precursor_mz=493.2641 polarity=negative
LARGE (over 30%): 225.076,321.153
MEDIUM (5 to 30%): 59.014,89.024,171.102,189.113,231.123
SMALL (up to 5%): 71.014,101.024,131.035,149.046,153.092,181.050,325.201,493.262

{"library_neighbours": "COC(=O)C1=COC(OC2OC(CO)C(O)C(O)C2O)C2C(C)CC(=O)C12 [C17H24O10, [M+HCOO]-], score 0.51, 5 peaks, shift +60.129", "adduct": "[M-H]-", "formula": "C23H42O11", "diagnostic_ions": "59.014 = acetate or sugar cross-ring ion", "class": "Organooxygen compounds / Carbohydrates and carbohydrate conjugates", "smiles": "CCC(C)C(CC(O)CC(=O)O)OC(=O)CC(O)CC(OC1OC(CO)C(O)C1O)C(C)CC", "instrument": "Orbitrap ID-X", "collision_energy": "30% (normalized)"}
